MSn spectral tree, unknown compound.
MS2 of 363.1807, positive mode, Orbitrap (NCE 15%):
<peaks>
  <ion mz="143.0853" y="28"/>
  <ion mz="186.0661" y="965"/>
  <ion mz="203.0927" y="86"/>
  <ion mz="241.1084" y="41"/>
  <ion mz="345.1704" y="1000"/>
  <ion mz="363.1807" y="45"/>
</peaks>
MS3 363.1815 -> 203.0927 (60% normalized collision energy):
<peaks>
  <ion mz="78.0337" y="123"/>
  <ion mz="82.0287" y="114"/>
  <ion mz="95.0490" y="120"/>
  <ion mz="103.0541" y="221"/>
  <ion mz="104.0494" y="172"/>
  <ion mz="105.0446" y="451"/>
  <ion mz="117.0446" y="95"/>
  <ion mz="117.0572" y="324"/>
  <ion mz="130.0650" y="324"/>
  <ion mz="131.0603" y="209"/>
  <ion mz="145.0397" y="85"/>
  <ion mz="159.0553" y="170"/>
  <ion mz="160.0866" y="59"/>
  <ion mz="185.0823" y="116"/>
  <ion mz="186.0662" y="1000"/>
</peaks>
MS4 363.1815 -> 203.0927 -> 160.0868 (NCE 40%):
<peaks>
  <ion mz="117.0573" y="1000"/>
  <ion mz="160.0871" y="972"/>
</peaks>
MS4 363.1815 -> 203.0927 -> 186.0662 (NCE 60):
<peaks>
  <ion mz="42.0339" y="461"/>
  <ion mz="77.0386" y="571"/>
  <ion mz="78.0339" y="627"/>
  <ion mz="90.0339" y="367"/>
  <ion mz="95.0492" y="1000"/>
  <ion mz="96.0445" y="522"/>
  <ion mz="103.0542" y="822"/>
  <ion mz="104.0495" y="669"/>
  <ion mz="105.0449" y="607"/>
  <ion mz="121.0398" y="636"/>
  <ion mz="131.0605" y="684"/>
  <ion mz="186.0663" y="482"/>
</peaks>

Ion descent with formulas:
C21H23N4O2+ -(C11H12O)-> C10H11N4O+ -(CHNO)-> C9H10N3+
C21H23N4O2+ -(C11H12O)-> C10H11N4O+ -(H3N)-> C10H8N3O+
Question: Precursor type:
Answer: [M+H]+
Question: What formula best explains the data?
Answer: C21H22N4O2
Question: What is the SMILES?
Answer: Cn1cc(C(=O)NCC2(C(O)c3ccccc3)CC2)c(-c2cccnc2)n1
